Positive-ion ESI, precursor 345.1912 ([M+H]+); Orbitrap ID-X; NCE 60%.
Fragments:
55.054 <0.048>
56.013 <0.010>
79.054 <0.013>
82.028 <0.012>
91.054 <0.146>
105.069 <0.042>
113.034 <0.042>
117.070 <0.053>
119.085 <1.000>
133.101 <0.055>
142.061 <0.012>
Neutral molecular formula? C18H24N4O3. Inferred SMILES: CCc1ccc(C(NC(=O)N2CC3(C2)NC(=O)NC3=O)C(C)C)cc1.
